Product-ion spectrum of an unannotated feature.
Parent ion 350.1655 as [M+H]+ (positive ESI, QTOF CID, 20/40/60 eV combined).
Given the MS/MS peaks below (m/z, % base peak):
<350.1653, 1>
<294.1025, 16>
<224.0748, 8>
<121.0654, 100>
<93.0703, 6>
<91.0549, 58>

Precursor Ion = C16H24N5O2S+
Neutral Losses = C4H8 (butene) to 294.1025
Formula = C16H23N5O2S
Rdbe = 8
Groups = amide, methoxy, thioether, benzene ring
Smiles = COc1ccccc1CN(C)C(=O)CSc1nnnn1C(C)(C)C
